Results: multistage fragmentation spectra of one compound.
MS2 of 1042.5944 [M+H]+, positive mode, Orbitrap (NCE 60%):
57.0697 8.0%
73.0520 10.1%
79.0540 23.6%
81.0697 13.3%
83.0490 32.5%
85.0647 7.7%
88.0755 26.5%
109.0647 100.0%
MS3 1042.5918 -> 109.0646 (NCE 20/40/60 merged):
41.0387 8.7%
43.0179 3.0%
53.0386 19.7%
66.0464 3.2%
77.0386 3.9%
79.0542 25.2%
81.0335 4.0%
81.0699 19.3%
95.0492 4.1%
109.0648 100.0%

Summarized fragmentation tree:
C53H88NO19+ -(C46H79NO18)-> C7H9O+
formula	C53H87NO19
class	Organic oxygen compounds > Organooxygen compounds > Carbohydrates and carbohydrate conjugates
name	Tylvalosin
smiles	CCC1OC(=O)CC(OC(C)=O)C(C)C(OC2OC(C)C(OC3CC(C)(O)C(OC(=O)CC(C)C)C(C)O3)C(N(C)C)C2O)C(CC=O)CC(C)C(=O)C=CC(C)=CC1COC1OC(C)C(O)C(OC)C1OC
reported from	Streptomyces thermotolerans
